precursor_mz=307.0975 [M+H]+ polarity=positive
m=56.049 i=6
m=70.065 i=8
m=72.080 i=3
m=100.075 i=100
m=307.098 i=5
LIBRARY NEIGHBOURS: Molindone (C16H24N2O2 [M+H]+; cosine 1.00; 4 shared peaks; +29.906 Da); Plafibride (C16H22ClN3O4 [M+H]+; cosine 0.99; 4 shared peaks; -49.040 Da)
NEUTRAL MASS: 306.0899
CANDIDATE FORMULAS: C10H8F2N10 (+0.3 ppm), C20H10N4 (-1.1 ppm), C12H14N6O2S (+1.1 ppm), C17H16F2OS (+4.0 ppm), C10H19N4O3PS (-4.3 ppm); 30 CHNOPSFCl formulas within 5 ppm
FORMULA: C12H14N6O2S
SMILES: Cc1cc(-c2nn3c(CN4CCOCC4)nnc3s2)no1
INSTRUMENT: Orbitrap ID-X
COLLISION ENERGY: stepped or merged NCE 20/30/60
